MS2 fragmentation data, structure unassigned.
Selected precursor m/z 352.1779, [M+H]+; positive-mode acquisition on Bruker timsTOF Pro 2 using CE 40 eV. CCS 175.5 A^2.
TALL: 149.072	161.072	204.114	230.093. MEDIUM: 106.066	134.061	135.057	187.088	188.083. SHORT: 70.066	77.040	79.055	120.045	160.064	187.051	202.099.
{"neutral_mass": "351.1695", "precursor_ion": "C19H22N5O2+", "fragments": "230.093 C12H12N3O2+, 204.114 C11H14N3O+, 161.072 C9H9N2O+, 149.072 C8H9N2O+, 106.066 C7H8N+", "formula": "C19H21N5O2", "rdbe": "12", "groups": "aniline nitrogen, urea, benzene ring, pyridine, piperazine", "smiles": "Cc1cncc(CNC(=O)N2CCN(c3nc4ccccc4o3)CC2)c1", "name": "4-(1,3-benzoxazol-2-yl)-N-[(5-methylpyridin-3-yl)methyl]piperazine-1-carboxamide"}
